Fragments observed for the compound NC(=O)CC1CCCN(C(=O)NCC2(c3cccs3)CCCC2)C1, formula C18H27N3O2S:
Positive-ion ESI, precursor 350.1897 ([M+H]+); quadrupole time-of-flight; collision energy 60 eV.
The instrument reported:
79.0551	9
81.0707	17
84.0819	13
97.0114	21
108.0816	15
109.0656	11
124.0763	12
126.0922	100
